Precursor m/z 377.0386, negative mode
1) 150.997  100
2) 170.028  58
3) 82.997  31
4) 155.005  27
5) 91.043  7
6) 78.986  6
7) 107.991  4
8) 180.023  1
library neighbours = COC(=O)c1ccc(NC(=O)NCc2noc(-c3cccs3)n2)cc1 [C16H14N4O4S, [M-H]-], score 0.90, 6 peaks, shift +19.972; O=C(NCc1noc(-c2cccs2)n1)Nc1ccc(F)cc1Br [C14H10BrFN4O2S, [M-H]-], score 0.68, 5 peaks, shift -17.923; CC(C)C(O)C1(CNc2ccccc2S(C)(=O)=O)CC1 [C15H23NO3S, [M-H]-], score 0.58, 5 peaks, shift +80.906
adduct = [M-H]-
candidate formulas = C15H14N4O4S2 (+0.6 ppm), C9H16F2N4O6S2 (-5.4 ppm), C15H17ClFO6P (+6.2 ppm), C14H19Cl2F3O2S (+6.3 ppm), C16H10F3N4O2P (-9.2 ppm); 197 CHNOPSFCl formulas within 10 ppm
formula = C15H14N4O4S2
smiles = CS(=O)(=O)c1cccc(NC(=O)NCc2noc(-c3cccs3)n2)c1
instrument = Bruker timsTOF Pro 2
collision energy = 40 eV
ccs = 190.9
